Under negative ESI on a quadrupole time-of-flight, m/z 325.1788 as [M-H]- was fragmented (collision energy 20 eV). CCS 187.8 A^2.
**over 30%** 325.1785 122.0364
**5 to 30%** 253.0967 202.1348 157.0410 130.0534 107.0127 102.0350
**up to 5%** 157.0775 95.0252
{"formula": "C17H22N6O", "smiles": "CN(C)CCN(Cc1ccc(C#N)cc1)C(=O)Nc1cnn(C)c1"}
